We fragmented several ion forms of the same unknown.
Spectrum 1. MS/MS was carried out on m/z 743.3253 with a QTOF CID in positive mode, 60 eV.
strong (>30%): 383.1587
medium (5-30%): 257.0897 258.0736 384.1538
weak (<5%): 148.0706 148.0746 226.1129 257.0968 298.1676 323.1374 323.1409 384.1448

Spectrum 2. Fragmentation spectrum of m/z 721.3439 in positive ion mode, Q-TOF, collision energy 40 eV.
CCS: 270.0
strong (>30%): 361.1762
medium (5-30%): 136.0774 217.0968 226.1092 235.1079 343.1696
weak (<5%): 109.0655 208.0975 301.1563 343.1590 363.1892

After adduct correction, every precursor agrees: 360.1680 from 743.3253 as [2M+Na]+, 360.1683 from 721.3439 as [2M+H]+.
1. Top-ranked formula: C19H24N2O5
2. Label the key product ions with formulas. from the [2M+H]+ precursor, 361.1762 C19H25N2O5+; 235.1079 C12H15N2O3+; 226.1092 C11H16NO4+; 217.0968 C12H13N2O2+; 136.0774 C8H10NO+
3. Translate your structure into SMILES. COc1ccc(N2CC(C(=O)NC3(CC(=O)O)CCCC3)CC2=O)cc1
